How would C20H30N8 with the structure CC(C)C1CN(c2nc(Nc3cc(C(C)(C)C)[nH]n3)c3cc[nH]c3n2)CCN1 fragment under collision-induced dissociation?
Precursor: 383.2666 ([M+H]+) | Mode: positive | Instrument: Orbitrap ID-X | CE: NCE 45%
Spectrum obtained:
  383.2669, 17
  366.2400, 3
  340.2244, 9
  327.2043, 3
  298.1778, 100
  296.1620, 3
  284.1624, 15
  272.1623, 24
  242.1152, 11
  216.0997, 2
  187.0529, 5
  186.0213, 3
  176.0933, 2
  112.1121, 3
